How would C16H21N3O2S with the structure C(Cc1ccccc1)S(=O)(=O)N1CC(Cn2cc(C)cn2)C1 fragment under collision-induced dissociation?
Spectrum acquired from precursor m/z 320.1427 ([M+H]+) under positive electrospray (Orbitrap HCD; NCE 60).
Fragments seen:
- abundant: 121.0759 [C7H9N2+]
- less abundant: 122.0837 [C7H10N2+]	105.0697 [C8H9+]	152.1181 [C8H14N3+]	95.0602 [C5H7N2+]
- low abundance: 94.0649 [C6H8N+]	68.0493 [C4H6N+]	79.0540 [C6H7+]	123.0915 [C7H11N2+]	198.0696 [C8H12N3OS+]
